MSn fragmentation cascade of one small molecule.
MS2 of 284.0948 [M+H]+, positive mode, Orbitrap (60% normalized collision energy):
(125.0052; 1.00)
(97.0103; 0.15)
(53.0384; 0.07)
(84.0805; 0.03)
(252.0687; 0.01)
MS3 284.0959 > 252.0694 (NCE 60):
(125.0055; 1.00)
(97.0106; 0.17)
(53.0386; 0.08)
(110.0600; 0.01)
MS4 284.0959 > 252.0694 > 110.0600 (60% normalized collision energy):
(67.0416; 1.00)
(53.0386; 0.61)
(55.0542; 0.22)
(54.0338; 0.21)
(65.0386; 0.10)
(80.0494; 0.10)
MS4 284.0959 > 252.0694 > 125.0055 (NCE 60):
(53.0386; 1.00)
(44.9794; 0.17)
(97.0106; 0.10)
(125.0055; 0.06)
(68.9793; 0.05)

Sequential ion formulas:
C13H18NO4S+ -(CH4O)-> C12H14NO3S+ -(C6H6O2S)-> C6H8NO+
C13H18NO4S+ -(CH4O)-> C12H14NO3S+ -(C6H9NO2)-> C6H5OS+
Molecular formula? C13H17NO4S. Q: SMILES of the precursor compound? COCc1ccsc1C(=O)N1CCCC(C(=O)O)C1.
